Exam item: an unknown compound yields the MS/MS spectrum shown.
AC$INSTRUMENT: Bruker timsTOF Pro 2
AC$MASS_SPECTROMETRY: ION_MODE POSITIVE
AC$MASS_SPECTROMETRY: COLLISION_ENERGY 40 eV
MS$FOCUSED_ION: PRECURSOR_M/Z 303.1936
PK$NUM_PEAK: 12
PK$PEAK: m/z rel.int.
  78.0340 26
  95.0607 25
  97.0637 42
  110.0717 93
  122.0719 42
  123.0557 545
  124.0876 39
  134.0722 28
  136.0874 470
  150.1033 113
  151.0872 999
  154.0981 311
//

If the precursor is [M+H]+, then M = 303.1936 - 1.0073 = 302.1863 Da.
A 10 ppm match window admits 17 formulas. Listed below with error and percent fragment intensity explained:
C12H23FN6O2 -1.1 ppm, 100%
C15H22N6O +2.7 ppm, 100%
C13H27N4O2P -2.8 ppm, 100%
Candidate C15H22N6O preferred (+2.7 ppm, RDBE 8); candidates such as C12H23FN6O2 achieve the same coverage only with more heteroatom kinds.
Major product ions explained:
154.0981 C7H12N3O+, loss of C8H11N3
151.0872 C8H11N2O+, loss of C7H12N4
150.1033 C8H12N3+, loss of C7H11N3O
136.0874 C7H10N3+, loss of C8H13N3O
124.0876 C6H10N3+, loss of C9H13N3O
123.0557 C6H7N2O+, loss of C9H16N4
122.0719 C6H8N3+, loss of C9H15N3O
110.0717 C5H8N3+, loss of C10H15N3O
The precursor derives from 1-ethyl-3,5-dimethyl-N-{2-methyl-5H,6H,7H,8H-[1,2,4]triazolo[1,5-a]pyridin-6-yl}-1H-pyrazole-4-carboxamide (C15H22N6O), SMILES CCn1nc(C)c(C(=O)NC2CCc3nc(C)nn3C2)c1C.
